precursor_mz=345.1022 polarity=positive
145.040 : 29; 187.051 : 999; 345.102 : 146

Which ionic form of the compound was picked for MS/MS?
[M+H]+
Formulas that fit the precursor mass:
C24H12N2O (-0.1 ppm), C11H19F2N2O6P (+0.1 ppm), C15H24Cl2F2S (+1.6 ppm), C16H16N4O3S (+1.8 ppm), C15H19Cl2FN4 (-6.3 ppm); 94 CHNOPSFCl formulas within 10 ppm
Determine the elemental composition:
C16H16N4O3S
Which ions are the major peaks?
187.051 C10H7N2O2+
Predicted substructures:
amide, methoxy, pyridine
Resolved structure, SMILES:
COc1cc(CN(C)C(=O)c2c(-c3ccccn3)noc2C)sn1
MS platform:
Bruker timsTOF Pro 2
Collision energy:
20 eV
Collision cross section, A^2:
175.8
